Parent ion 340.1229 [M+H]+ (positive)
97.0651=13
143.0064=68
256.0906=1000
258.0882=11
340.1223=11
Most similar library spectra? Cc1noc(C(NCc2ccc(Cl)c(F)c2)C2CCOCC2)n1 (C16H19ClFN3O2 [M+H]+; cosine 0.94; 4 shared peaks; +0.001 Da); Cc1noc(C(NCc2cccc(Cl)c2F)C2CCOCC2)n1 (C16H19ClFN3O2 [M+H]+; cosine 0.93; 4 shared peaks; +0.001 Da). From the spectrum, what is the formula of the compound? C16H19ClFN3O2. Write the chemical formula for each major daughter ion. 256.0906 C13H16ClFNO+, 143.0064 C7H5ClF+. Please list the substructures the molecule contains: secondary amine, benzene ring, aryl fluoride, aryl chloride. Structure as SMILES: Cc1noc(C(NCc2ccc(F)c(Cl)c2)C2CCOCC2)n1. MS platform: Bruker timsTOF Pro 2. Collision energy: 20 eV. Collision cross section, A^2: 174.8.
